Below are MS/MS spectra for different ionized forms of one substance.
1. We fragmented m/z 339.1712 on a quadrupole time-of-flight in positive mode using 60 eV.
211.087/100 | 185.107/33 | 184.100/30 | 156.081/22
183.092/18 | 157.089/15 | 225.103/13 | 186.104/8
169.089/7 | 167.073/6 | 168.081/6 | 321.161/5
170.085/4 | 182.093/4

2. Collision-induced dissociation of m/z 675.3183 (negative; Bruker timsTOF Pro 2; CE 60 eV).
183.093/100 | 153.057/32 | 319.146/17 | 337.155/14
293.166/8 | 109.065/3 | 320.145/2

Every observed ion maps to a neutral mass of 338.1639 from 339.1712 as [M+H]+, 338.1628 from 675.3183 as [2M-H]-.
Which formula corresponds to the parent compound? C20H22N2O3
Fragment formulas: from the [2M-H]- precursor, 337.155 C20H21N2O3-, 319.146 C20H19N2O2-, 293.166 C19H21N2O-, 183.093 C12H11N2-, 153.057 C8H9O3-
Translate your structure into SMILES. Cc1ccc(-c2ccncc2)cc1NC(=O)CC1(C(=O)O)CCCC1
Name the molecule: 1-({[2-methyl-5-(pyridin-4-yl)phenyl]carbamoyl}methyl)cyclopentane-1-carboxylic acid
